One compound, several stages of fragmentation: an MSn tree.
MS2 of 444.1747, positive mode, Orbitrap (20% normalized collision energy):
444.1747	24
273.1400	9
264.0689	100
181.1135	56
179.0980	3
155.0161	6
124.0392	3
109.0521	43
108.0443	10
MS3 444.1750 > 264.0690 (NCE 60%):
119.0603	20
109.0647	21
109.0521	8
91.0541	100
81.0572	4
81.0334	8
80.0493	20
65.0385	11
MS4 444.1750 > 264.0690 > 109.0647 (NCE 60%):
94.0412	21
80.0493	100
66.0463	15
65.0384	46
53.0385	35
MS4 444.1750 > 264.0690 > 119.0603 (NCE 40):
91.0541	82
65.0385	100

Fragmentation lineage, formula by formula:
C23H27FN3O3S+ -(C10H13FN2)-> C13H14NO3S+
Q: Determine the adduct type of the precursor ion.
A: [M+H]+
Q: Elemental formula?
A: C23H26FN3O3S
Q: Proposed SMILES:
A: Cc1ccc(S(=O)(=O)NCC(c2ccco2)N2CCN(c3ccccc3F)CC2)cc1
